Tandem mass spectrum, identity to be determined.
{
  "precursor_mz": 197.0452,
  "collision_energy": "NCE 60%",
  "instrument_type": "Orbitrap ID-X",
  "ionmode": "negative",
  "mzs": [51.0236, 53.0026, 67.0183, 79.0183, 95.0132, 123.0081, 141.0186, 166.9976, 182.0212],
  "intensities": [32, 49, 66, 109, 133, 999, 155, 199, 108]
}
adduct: [M-H]-
formula: C9H10O5
np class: Shikimates and Phenylpropanoids; Phenolic acids (C6-C1)
name: m3OMG
smiles: COC(=O)c1cc(O)c(O)c(OC)c1
